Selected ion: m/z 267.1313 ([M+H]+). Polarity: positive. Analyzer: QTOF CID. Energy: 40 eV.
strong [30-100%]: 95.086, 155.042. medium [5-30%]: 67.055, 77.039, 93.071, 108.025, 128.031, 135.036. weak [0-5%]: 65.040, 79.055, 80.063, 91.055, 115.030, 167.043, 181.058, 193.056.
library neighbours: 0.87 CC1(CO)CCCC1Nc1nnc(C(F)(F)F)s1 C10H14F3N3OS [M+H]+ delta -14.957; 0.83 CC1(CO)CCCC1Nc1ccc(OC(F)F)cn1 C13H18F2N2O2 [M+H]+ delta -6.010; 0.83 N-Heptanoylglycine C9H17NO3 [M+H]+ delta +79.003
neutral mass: 266.1231
candidate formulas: C13H21ClF2O (-3.3 ppm), C14H16F2N2O (+3.6 ppm), C11H20F2N2OS (-9.1 ppm); 18 CHNOPSFCl formulas within 10 ppm
formula: C14H16F2N2O
smiles: N(c1c(F)cc(C#N)cc1F)C1CCCC1(C)CO
